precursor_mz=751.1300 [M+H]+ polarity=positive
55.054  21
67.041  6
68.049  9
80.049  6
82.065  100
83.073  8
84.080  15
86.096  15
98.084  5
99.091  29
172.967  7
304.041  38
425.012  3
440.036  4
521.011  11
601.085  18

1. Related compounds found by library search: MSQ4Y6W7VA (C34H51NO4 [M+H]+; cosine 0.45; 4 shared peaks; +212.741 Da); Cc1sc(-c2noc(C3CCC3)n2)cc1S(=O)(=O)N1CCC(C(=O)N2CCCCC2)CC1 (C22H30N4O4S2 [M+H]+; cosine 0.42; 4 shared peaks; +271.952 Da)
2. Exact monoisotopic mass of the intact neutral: 750.1228
3. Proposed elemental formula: C33H31Cl2F3N6O3S2
4. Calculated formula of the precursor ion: C33H32Cl2F3N6O3S2+
5. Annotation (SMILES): O=C(NN1CCCCC1)c1nn(-c2ccc(Cl)cc2Cl)c(-c2ccc(C#Cc3ccc(C(F)(F)F)cc3)s2)c1CNS(=O)(=O)N1CCCC1
6. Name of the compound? CB1-IN-1
7. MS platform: Orbitrap ID-X, MSn scans merged into one pseudo-MS2
8. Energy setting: NCE 15/20/30/40/60 merged
